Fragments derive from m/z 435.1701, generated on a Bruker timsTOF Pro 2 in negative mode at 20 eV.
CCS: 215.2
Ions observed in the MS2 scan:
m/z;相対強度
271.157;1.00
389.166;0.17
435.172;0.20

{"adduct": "[M+HCOO]-", "neutral_mass": "390.1726", "formula": "C19H26N4O3S", "fragments": "389.166 C19H25N4O3S-; 271.157 C15H19N4O-", "groups": "amide; sulfone; primary amine; benzene ring; imidazole", "smiles": "Cc1nc2cc(C(=O)NC3CCCCC3N)ccc2n1C1CCS(=O)(=O)C1", "name": "N-[(1R,2R)-2-aminocyclohexyl]-1-(1,1-dioxo-1lambda6-thiolan-3-yl)-2-methyl-1H-1,3-benzodiazole-5-carboxamide"}
